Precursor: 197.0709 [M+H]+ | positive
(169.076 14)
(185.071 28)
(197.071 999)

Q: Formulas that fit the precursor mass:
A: C12H8N2O (-0.2 ppm), C4H10ClFN6 (-1.7 ppm)
Q: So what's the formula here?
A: C12H8N2O
Q: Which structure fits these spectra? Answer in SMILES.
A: O=Cc1nccc2c1[nH]c1ccccc12
Q: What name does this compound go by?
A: 9H-pyrido[3,4-b]indole-1-carbaldehyde
Q: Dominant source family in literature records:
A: Simaroubaceae
Q: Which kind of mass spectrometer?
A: Orbitrap ID-X
Q: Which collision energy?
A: NCE 20
